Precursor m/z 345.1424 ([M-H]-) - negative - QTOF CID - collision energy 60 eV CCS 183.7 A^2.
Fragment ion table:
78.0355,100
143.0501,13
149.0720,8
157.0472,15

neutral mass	346.1493
precursor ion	C19H19F2N2O2-
fragments	157.0472 C8H7F2O-, 149.0720 C8H9N2O-, 143.0501 C10H7O-
formula	C19H20F2N2O2
rdbe	10
groups	amide; benzene ring; pyridine
smiles	c1cncc(CC)c1C(=O)NC1CCCc2cc(OC(F)F)ccc21
name	N-[6-(difluoromethoxy)-1,2,3,4-tetrahydronaphthalen-1-yl]-3-ethylpyridine-4-carboxamide
